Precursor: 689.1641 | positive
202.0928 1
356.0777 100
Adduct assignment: [2M+Na]+
Formula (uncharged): C16H16ClN3O3
MS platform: Bruker timsTOF Pro 2
CE: 40 eV
CCS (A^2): 244.8
